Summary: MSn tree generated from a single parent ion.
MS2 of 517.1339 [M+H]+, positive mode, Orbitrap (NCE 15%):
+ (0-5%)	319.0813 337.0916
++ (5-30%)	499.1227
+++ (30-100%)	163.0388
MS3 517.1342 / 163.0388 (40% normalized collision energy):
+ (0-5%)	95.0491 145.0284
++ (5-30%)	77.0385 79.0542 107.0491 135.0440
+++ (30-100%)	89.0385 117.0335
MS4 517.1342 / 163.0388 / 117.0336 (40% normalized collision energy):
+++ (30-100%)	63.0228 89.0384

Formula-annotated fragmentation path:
C25H25O12+, minus C16H18O9 gives C9H7O3+, minus CH2O2 gives C8H5O+
- What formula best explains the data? C25H24O12
- Molecule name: 1,4-Dicaffeoylquinic acid
- Give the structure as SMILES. c1(O)ccc(C=CC(=O)OC2C(O)CC(OC(=O)C=Cc3ccc(O)c(O)c3)(C(=O)O)CC2O)cc1O
